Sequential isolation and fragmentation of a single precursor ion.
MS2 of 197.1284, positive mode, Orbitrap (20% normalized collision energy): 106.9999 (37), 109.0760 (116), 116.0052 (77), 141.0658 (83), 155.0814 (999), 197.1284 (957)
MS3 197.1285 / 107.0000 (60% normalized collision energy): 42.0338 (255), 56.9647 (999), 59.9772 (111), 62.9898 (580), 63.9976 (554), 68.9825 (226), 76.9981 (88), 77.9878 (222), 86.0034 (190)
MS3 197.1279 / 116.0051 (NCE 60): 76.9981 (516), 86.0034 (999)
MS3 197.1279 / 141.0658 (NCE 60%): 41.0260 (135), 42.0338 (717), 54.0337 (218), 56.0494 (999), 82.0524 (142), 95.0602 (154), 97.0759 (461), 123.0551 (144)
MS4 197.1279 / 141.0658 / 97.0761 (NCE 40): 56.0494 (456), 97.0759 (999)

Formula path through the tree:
C10H17N2O2+, minus C4H8 gives C6H9N2O2+, minus CO2 gives C5H9N2+
Question: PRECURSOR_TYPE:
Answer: [M+H]+
Question: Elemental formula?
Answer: C10H16N2O2
Question: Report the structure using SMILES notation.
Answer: Cc1nn(C(C)C)c(C)c1CC(=O)O
